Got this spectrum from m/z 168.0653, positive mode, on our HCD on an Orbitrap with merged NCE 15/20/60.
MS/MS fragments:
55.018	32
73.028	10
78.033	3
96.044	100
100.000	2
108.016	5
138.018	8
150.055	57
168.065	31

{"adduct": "[M+H]+", "neutral_losses": "H2O (water) to 150.055", "formula": "C8H9NO3", "smiles": "O=C(O)CCn1ccccc1=O"}
